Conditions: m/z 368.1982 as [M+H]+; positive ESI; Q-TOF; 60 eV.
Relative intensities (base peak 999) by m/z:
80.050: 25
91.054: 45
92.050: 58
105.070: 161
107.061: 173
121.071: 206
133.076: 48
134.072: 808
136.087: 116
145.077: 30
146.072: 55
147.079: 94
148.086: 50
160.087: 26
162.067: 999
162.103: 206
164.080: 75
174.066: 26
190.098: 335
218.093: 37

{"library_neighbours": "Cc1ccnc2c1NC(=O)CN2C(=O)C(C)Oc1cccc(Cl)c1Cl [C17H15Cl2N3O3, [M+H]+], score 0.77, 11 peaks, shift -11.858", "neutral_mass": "367.1896", "formula": "C21H25N3O3", "rdbe": "11", "groups": "amide, lactam, benzene ring, pyridine", "smiles": "Cc1ccc(C(C)C)c(OC(C)C(=O)N2CC(=O)Nc3c(C)ccnc32)c1"}
